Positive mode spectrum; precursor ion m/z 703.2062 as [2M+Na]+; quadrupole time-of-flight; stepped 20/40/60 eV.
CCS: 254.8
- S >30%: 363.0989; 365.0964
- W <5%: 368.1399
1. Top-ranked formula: C18H17ClN4O
